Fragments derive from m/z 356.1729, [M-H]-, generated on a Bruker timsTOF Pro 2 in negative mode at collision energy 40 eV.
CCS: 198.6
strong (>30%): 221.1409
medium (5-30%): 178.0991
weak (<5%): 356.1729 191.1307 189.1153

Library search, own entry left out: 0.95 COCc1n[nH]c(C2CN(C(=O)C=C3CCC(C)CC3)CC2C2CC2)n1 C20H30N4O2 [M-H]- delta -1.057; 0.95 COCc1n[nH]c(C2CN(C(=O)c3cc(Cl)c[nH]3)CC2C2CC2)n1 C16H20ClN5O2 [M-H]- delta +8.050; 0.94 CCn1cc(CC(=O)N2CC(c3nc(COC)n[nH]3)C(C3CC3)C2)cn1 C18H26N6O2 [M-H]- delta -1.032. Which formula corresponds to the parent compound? C18H23N5O3. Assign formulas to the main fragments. 221.1409 C11H17N4O-; 191.1307 C10H15N4-; 178.0991 C9H12N3O-. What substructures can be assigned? amide; methoxy; pyrrolidine. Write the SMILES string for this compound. COCc1n[nH]c(C2CN(C(=O)c3ncoc3C3CC3)CC2C2CC2)n1.
